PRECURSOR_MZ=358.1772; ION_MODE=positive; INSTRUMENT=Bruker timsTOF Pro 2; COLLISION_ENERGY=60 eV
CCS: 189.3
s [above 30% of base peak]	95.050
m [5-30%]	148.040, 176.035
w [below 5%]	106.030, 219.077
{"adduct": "[M+H]+", "neutral_mass": "357.1689", "precursor_ion": "C19H24N3O4+", "fragments": "219.077 C11H11N2O3+, 176.035 C9H6NO3+, 148.040 C8H6NO2+, 95.050 C6H7O+", "formula": "C19H23N3O4", "rdbe": "10", "groups": "amide, lactam, tertiary amine, benzene ring, furan", "name": "N-[2-(dimethylamino)ethyl]-N-[(5-methylfuran-2-yl)methyl]-3-oxo-3,4-dihydro-2H-1,4-benzoxazine-6-carboxamide", "smiles": "Cc1ccc(CN(CCN(C)C)C(=O)c2ccc3c(c2)NC(=O)CO3)o1"}
